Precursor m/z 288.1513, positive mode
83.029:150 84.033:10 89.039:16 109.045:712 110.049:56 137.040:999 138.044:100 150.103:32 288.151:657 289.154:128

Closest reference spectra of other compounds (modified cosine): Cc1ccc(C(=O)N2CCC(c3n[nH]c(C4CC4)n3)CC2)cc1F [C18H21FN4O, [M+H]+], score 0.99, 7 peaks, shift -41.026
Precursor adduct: [M+H]+
Formula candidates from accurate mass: C16H18FN3O (+2.2 ppm), C14H23FNO2P (-3.6 ppm), C13H22FN3OS (-9.5 ppm); 17 CHNOPSFCl formulas within 10 ppm
Formula: C16H18FN3O
Precursor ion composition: C16H19FN3O+
Assign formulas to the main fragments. 150.103 C8H12N3+; 137.040 C8H6FO+; 109.045 C7H6F+
Structure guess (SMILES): Cc1ccc(C(=O)N2CCCC(c3ccn[nH]3)C2)cc1F
Instrument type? Bruker timsTOF Pro 2
Which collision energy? stepped 20/40/60 eV
CCS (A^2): 165.1
